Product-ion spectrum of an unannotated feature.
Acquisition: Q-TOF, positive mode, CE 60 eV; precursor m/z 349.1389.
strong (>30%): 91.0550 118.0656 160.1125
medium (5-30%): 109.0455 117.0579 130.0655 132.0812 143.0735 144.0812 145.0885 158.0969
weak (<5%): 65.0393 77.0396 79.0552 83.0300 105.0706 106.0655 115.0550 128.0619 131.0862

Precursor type [M+H]+; M(neutral) = 349.1389 - 1.0073 = 348.1316 Da.
Within 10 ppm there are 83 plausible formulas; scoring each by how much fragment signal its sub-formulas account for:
C11H21FN8S2 +0.5 ppm, 100%
C13H16F4N6O -1.6 ppm, 100%
C16H15F3N6 +1.7 ppm, 100%
C18H21FN2O2S +2.4 ppm, 100%
C10H17FN8O5 +3.0 ppm, 100%
Both C18H21FN2O2S and C16H15F3N6 annotate the same product ions, yet the formula is C18H21FN2O2S (+2.4 ppm, RDBE 9).
Fragments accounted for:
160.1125 C11H14N+, loss of C7H8FNO2S
158.0969 C11H12N+, loss of C7H10FNO2S
144.0812 C10H10N+, loss of C8H12FNO2S
130.0655 C9H8N+, loss of C9H14FNO2S
118.0656 C8H8N+, loss of C10H14FNO2S
117.0579 C8H7N+, loss of C10H15FNO2S
109.0455 C7H6F+, loss of C11H16N2O2S; fluorobenzyl
Taken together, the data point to c1c(F)cccc1CS(=O)(=O)NCc1ccccc1N1CCCC1 (C18H21FN2O2S).
